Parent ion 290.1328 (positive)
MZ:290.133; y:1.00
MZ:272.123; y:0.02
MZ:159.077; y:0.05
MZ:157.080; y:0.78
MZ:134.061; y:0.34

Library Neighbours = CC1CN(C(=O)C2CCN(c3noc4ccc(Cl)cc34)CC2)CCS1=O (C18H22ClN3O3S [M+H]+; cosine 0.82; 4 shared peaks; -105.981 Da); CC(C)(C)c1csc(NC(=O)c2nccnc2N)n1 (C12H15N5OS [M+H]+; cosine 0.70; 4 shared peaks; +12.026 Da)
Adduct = [M+H]+
Neutral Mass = 289.1249
Formula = C15H19N3OS
Groups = amide, pyridine, thiazole
Smiles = CC(C)(C)c1csc(NC(=O)CCc2cccnc2)n1
Instrument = Bruker timsTOF Pro 2
Collision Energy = 20 eV
Ccs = 170.8
